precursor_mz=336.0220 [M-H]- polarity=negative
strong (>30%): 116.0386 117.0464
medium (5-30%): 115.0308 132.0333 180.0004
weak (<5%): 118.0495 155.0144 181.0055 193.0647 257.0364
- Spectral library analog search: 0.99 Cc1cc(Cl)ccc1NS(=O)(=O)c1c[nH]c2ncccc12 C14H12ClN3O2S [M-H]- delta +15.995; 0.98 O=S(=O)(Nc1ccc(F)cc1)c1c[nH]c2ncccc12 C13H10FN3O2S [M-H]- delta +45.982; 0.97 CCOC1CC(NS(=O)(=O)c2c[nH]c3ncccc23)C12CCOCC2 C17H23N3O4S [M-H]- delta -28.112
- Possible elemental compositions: C22H8ClNO (-0.5 ppm), C15H7F4N3S (-1.2 ppm), C14H12ClN3O3S (+1.4 ppm); 105 CHNOPSFCl formulas within 10 ppm
- Give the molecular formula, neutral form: C14H12ClN3O3S
- Molecular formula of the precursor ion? C14H11ClN3O3S-
- RDB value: 10
- Structure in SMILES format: c1(NS(=O)(=O)c2c[nH]c3ncccc23)ccc(OC)c(Cl)c1
- Instrument: Bruker timsTOF Pro 2
- CE: 40 eV
- CCS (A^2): 167.8
